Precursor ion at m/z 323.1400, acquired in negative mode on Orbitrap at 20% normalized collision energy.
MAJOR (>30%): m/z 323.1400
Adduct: [M-H]-
Candidate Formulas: C19H20N2O3 (-0.4 ppm), C12H20N8OS (-2.5 ppm), C14H23F3N2OS (-3.2 ppm); 20 CHNOPSFCl formulas within 5 ppm
Formula: C19H20N2O3
